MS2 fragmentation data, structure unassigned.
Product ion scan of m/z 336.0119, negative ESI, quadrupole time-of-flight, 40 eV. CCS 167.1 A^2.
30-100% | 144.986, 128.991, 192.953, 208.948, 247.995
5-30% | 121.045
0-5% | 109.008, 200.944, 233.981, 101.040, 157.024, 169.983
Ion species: [M-H]-
What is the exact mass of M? 337.0187
m/z 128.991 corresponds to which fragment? C6H3ClF-
What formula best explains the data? C12H13ClFNO5S
Functional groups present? carboxylic acid, sulfonamide, benzene ring, morpholine, aryl fluoride, aryl chloride
Resolved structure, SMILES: CC1OCCN(S(=O)(=O)c2ccc(F)c(Cl)c2)C1C(=O)O
